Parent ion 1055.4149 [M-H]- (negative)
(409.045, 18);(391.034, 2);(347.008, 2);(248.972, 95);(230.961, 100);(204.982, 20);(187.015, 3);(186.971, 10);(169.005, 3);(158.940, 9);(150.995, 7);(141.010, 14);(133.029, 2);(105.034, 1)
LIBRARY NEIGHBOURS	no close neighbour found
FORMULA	C52H74Cl2O18
NP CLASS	Polyketides; Macrolides
SMILES	C1(CC)C=C(C)C(O)CC=CC=C(COC2OC(C)C(OC(=O)c3c(O)c(Cl)c(O)c(Cl)c3CC)C(O)C2OC)C(=O)OC(C(C)O)CC=C(C)C=C(C)C1OC1OC(C)(C)C(OC(=O)C(C)C)C(O)C1O
NAME	Fidaxomicin
REPORTED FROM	Dactylosporangium aurantiacum, Actinoplanes deccanensis
INSTRUMENT	Orbitrap ID-X
COLLISION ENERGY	merged NCE 20/30/60
